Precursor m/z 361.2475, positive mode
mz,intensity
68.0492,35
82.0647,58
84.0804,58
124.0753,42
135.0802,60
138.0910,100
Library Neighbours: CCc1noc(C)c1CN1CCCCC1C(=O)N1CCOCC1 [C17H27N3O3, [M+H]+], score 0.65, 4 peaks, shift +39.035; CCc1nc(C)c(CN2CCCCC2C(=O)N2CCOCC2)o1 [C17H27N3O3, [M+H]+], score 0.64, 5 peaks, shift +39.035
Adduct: [M+H]+
Formula: C21H32N2O3
Fragments: 138.0910 C8H12NO+, 135.0802 C9H11O+, 124.0753 C7H10NO+, 84.0804 C5H10N+, 82.0647 C5H8N+, 68.0492 C4H6N+
Diagnostic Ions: 84.0804 = tetrahydropyridinium (piperidine type)
Rdbe: 7
Class: Piperidines / N-acylpiperidines
Smiles: Cc1cc(C)cc(OCC(=O)N2CCCCC2CCN2CCOCC2)c1
Instrument: Orbitrap ID-X
Collision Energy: 60% (normalized)
